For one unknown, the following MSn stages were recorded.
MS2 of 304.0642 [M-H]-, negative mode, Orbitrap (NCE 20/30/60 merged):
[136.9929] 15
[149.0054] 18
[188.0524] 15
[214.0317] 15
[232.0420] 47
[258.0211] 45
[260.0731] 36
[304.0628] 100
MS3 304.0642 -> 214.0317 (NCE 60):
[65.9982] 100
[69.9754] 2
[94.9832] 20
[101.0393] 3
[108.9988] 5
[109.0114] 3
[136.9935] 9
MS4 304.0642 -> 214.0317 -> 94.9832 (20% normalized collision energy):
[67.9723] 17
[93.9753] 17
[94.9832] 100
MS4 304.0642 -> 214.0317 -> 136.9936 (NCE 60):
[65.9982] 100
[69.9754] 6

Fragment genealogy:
C15H14NO4S- -(C3H6O3)-> C12H8NOS- -(C6H5)-> C6H3NOS-
Question: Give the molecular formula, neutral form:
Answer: C15H15NO4S
Question: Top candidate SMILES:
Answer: CCOC(=O)c1c(C)[nH]c(=O)c(Sc2ccccc2)c1O
